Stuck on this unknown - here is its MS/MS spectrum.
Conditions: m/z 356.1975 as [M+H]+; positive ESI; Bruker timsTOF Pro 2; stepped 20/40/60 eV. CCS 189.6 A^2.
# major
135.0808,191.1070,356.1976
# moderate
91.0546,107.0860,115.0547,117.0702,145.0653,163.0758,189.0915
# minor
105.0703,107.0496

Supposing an [M+H]+ ion, M works out to 356.1975 - 1.0073 = 355.1902 Da.
My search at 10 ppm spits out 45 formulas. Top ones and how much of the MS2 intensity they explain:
C17H26FN3O4 -1.4 ppm, 100%
C20H25N3O3 +1.8 ppm, 100%
C18H30NO4P -2.9 ppm, 100%
C14H26N7O2P +4.7 ppm, 100%
Tie-break: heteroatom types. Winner C20H25N3O3 (+1.8 ppm, RDBE 10); runner-up C17H26FN3O4 needs more element kinds.
How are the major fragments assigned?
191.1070 C12H15O2+, loss of C8H11N3O
189.0915 C12H13O2+, loss of C8H13N3O
163.0758 C10H11O2+, loss of C10H15N3O
145.0653 C10H9O+, loss of C10H17N3O2
135.0808 C9H11O+, loss of C11H15N3O2
117.0702 C9H9+, loss of C11H17N3O3
115.0547 C9H7+, loss of C11H19N3O3
107.0860 C8H11+, loss of C12H15N3O3
91.0546 C7H7+, loss of C13H19N3O3; benzyl/tropylium
Fragmentation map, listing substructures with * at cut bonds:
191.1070 *Cc1cc(OCC)cc2c1OC(C)C2
189.0915 *Cc1cc(OCC)cc2c1OC(C)C2
145.0653 *Cc1cc(*)cc2c1OC(C)C2
135.0808 *c1cc(*)c2c(c1)CC(C)O2
Output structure C1(C)Cc2cc(OCC)cc(CNc3ccnc(C(=O)N(C)C)c3)c2O1, formula C20H25N3O3.
Isomers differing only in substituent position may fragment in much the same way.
